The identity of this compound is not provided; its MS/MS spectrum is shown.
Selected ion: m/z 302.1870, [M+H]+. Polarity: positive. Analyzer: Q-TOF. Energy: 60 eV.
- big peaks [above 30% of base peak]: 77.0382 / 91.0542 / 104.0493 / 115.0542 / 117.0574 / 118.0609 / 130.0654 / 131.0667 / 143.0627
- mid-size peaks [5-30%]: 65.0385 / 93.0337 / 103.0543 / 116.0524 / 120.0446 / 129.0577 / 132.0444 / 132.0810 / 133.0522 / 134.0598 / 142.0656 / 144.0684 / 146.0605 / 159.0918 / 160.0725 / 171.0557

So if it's [M+H]+, the molecule itself is 302.1870 - 1.0073 = 301.1797 Da.
Tolerance 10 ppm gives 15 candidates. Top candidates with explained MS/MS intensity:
C10H23N9S 0.0 ppm, 50%
C17H23N3O2 +2.3 ppm, 85%
C10H20FN9O +7.4 ppm, 66%
C12H21F2N7 -9.7 ppm, 48%
C17H23N3O2 (+2.3 ppm, RDBE 8) gives the best fit to the product ions.
Assign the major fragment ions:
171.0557 C10H7N2O+, loss of C7H17NO
159.0918 C10H11N2+, loss of C7H13NO2
144.0684 C9H8N2+, loss of C8H16NO2
142.0656 C10H8N+, loss of C7H16N2O2
93.0337 C6H5O+, loss of C11H19N3O
91.0542 C7H7+, loss of C10H17N3O2
77.0382 C6H5+, loss of C11H19N3O2; phenyl
65.0385 C5H5+, loss of C12H19N3O2
Substructure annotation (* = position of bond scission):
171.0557 *c1ccnn1-c1ccccc1OC
159.0918 *Cc1ccnn1-c1ccccc1*
144.0684 *c1ccccc1-n1nccc1*
93.0337 *Oc1ccccc1*
The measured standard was [(3-ethyloxetan-3-yl)methyl]({[1-(2-methoxyphenyl)-1H-pyrazol-5-yl]methyl})amine (C17H23N3O2), SMILES CCC1(CNCc2ccnn2-c2ccccc2OC)COC1.
